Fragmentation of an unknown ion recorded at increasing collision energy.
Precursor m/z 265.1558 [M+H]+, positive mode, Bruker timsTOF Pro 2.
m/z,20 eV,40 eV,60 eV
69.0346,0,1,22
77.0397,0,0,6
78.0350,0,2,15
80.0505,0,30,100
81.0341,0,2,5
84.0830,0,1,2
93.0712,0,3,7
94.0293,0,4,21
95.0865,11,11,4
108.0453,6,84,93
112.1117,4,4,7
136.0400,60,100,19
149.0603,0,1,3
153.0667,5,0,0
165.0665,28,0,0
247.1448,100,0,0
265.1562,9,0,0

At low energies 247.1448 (C14H19N2O2+) dominates the spectrum; 80.0505 (C5H6N+) does so at high energies.
Fragments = 247.1448 C14H19N2O2+, 165.0665 C8H9N2O2+, 136.0400 C7H6NO2+, 108.0453 C6H6NO+, 95.0865 C7H11+, 94.0293 C5H4NO+, 80.0505 C5H6N+, 78.0350 C5H4N+
Formula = C14H20N2O3
Smiles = CCC1(CO)CCCN1C(=O)c1ncoc1C1CC1
